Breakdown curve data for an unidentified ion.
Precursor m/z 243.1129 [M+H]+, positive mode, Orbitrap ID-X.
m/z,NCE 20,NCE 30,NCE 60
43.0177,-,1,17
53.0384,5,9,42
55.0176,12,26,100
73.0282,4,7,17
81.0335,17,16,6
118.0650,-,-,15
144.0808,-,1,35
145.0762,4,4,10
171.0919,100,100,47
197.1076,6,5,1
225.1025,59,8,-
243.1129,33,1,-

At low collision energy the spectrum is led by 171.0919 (C11H11N2+); at high energy, 55.0176 (C3H3O+) takes over.
1. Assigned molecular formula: C14H14N2O2
2. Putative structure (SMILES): O=C(O)C1CCC1n1cc(-c2ccccc2)cn1
